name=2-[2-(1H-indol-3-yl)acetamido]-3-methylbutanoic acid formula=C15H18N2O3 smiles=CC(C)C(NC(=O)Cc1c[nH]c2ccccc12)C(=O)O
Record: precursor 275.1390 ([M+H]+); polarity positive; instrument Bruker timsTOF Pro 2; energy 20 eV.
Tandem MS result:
229.134:20[C14H17N2O+] 130.065:100[C9H8N+] 118.087:19[C5H12NO2+] 72.081:17[C4H10N+]
Collision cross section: 162.2
